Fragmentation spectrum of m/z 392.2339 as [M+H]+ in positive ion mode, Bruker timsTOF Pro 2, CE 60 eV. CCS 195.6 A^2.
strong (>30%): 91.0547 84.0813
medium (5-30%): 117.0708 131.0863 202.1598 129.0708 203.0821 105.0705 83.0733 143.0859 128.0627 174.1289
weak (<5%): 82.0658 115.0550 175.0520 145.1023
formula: C24H29N3O2
groups: carboxylic acid; tertiary amine; benzene ring; pyrrolidine; imidazole
smiles: CCC(c1ccccc1)C1CCCN1Cc1nc2cc(C(=O)O)ccc2n1CC
